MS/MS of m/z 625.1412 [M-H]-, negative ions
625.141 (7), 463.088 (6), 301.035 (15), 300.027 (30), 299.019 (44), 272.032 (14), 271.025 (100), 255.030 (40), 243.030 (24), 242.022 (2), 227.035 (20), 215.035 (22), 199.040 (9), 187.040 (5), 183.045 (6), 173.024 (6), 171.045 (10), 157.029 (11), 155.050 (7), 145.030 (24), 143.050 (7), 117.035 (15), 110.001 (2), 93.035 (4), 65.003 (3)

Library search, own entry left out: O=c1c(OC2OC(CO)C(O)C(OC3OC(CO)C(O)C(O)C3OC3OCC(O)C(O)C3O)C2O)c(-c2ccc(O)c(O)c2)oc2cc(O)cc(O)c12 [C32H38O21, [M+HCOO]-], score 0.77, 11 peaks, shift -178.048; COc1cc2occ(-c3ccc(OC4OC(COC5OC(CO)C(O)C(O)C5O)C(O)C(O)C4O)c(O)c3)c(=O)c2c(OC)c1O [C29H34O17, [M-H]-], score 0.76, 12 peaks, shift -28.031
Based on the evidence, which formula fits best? C27H30O17
Elemental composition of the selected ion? C27H29O17-
Assign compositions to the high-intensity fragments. 301.035 C15H9O7-; 300.027 C15H8O7-; 299.019 C15H7O7-; 271.025 C14H7O6-; 255.030 C14H7O5-
Neutral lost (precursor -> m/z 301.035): C12H20O10
Proposed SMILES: O=c1c(OC2OC(CO)C(O)C(O)C2O)c(-c2ccc(O)cc2)oc2c(OC3OC(CO)C(O)C(O)C3O)c(O)cc(O)c12
Compound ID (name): Linocinamarin
Occurs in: Rhodiola rosea
MS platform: Orbitrap ID-X, MSn scans merged into one pseudo-MS2
Collision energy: stepped or merged NCE 20/40/45/60
